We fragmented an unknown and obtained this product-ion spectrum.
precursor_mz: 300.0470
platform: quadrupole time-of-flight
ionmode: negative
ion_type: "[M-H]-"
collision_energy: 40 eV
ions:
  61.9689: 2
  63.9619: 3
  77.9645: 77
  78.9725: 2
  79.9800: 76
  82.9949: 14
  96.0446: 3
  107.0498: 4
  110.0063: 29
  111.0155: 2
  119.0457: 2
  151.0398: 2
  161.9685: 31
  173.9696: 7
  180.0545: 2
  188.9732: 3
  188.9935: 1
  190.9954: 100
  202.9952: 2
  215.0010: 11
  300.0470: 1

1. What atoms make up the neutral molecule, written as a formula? C11H15N3O3S2
2. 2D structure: Cc1noc(C)c1CNCc1ccsc1S(N)(=O)=O
